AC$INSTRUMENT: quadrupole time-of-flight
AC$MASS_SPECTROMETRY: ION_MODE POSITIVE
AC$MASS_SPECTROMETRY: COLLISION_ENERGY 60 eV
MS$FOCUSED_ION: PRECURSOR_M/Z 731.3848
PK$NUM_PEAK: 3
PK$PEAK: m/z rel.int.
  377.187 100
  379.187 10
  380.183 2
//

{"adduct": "[2M+Na]+", "formula": "C18H30N2O3S", "precursor_ion": "C36H60N4NaO6S2+"}
